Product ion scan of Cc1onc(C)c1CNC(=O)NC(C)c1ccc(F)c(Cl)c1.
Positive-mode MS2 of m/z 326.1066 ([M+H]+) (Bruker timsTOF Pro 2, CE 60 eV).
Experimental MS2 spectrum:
STRONG, > 30 %: [101.039; 102.047; 121.045 [C8H6F+]]
MEDIUM, 5–30 %: [68.050 [C4H6N+]; 75.023 [C6H3+]; 82.065 [C5H8N+]; 98.060 [C5H8NO+]; 109.045 [C7H6F+]; 122.053 [C8H7F+]; 137.016 [C8H6Cl+]; 153.067 [C7H9N2O2+]; 157.022 [C8H7ClF+]]
CCS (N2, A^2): 169.6
